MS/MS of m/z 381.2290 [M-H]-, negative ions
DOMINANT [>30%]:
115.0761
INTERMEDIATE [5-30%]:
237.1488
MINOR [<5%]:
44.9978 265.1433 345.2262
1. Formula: C21H34O6
2. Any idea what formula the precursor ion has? C21H33O6-
3. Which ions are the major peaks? 237.1488 C14H21O3-, 115.0761 C6H11O2-
4. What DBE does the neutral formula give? 5
5. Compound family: Organoheterocyclic compounds / Naphthofurans
6. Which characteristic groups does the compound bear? ester; alcohol
7. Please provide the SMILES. CCCCCC(=O)OC1C=C2COC(O)C2(O)C2(C)C(O)CCC(C)(C)C12
8. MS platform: Orbitrap ID-X
9. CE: 20% (normalized)
